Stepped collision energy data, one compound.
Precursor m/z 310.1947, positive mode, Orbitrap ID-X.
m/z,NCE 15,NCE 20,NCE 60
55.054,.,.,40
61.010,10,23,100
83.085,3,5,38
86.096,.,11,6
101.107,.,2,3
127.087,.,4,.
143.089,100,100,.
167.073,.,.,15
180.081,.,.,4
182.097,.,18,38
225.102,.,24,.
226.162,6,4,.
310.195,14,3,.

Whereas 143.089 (C8H15S+) is the most intense fragment under gentle conditions, 61.010 (C2H5S+) prevails under harsh ones.
Question: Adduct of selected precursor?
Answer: [M+H]+
Question: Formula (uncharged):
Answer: C16H27N3OS
Question: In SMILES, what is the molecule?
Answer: Cc1nc(C2(NCCSC3CCCCC3)CCCC2)no1
